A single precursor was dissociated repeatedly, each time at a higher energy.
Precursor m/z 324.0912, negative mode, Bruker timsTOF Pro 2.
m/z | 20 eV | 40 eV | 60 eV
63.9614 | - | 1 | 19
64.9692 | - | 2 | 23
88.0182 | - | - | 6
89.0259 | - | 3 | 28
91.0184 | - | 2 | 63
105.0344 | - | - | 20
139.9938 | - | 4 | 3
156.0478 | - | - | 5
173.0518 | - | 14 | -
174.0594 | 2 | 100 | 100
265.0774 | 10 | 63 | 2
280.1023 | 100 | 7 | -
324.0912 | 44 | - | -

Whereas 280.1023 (C14H18NO3S-) is the most intense fragment under gentle conditions, 174.0594 (C7H12NO2S-) prevails under harsh ones.
Adduct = [M-H]-
Formula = C15H19NO5S
Smiles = COc1cc(C(=O)O)ccc1S(=O)(=O)NC1CCCC2CC21
